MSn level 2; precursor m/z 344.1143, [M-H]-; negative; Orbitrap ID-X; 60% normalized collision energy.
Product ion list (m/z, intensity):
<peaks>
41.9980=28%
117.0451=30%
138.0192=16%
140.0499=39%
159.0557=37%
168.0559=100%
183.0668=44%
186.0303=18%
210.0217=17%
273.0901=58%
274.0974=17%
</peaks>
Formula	C19H15N5O2
Smiles	CC(=O)Nc1cccc(-c2nc(-c3cccc(-c4ccn[nH]4)c3)no2)c1
Name	N-(3-{3-[3-(1H-PYRAZOL-5-YL)PHENYL]-1,2,4-OXADIAZOL-5-YL}PHENYL)ACETAMIDE
